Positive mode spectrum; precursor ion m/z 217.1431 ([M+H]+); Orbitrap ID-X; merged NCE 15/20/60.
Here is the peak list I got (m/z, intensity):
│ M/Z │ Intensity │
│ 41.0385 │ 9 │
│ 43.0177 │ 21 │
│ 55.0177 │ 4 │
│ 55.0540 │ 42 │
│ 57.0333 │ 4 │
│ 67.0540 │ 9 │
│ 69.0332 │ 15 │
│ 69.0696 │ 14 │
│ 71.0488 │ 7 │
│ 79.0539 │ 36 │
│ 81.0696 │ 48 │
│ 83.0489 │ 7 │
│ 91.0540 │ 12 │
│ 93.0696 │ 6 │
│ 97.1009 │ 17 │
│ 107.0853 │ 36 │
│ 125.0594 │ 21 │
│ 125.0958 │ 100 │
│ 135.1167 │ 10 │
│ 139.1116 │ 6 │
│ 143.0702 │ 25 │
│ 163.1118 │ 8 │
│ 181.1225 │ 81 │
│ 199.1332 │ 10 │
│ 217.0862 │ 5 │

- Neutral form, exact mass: 216.1362
- What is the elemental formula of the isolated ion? C11H21O4+
- Annotate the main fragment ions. 181.1225 C11H17O2+; 125.0958 C8H13O+; 81.0696 C6H9+; 79.0539 C6H7+; 55.0540 C4H7+
- The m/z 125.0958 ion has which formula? C8H13O+
- Mass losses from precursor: H4O2 (two waters) to 181.1225
- Elemental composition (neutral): C11H20O4
- RDB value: 2
- Likely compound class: Oxolanes
- Predicted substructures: carboxylic acid, alcohol
- Best-matching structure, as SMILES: CCC(O)CC1CCC(C(C)C(=O)O)O1
- What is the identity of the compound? Homononactinic acid
